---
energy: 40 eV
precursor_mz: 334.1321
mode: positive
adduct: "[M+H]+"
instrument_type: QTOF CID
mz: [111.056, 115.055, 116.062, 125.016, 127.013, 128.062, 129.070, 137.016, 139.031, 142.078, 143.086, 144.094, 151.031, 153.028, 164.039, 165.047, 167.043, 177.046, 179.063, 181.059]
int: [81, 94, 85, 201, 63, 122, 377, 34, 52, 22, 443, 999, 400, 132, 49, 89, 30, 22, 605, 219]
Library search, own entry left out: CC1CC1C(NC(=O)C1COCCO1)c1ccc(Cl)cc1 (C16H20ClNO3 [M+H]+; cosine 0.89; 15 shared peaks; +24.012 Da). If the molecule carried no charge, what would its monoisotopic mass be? 333.1244. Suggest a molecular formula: C17H20ClN3O2. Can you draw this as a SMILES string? c1ccc(Cl)cc1C1(C(=O)NCCc2nc(C)no2)CC(C)C1.
